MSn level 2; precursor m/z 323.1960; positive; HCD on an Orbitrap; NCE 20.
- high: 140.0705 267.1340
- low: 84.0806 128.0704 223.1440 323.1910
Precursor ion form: [M+H]+. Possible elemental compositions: C15H28F2N2OS (-1.0 ppm), C17H26N2O4 (-1.7 ppm), C17H32ClFS (-3.1 ppm), C17H29ClF2O (+3.8 ppm), C16H29F2O2P (+4.3 ppm); 10 CHNOPSFCl formulas within 5 ppm. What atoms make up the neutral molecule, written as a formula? C17H26N2O4. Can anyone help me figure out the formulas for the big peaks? 267.1340 C13H19N2O4+, 140.0705 C7H10NO2+, 84.0806 C5H10N+. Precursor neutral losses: C4H8 (butene) to 267.1340. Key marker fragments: 84.0806 = tetrahydropyridinium (piperidine type). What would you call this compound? tert-butyl 4-[(1,6-dimethyl-2-oxo-1,2-dihydropyridin-4-yl)oxy]piperidine-1-carboxylate. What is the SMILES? Cc1cc(OC2CCN(C(=O)OC(C)(C)C)CC2)cc(=O)n1C.
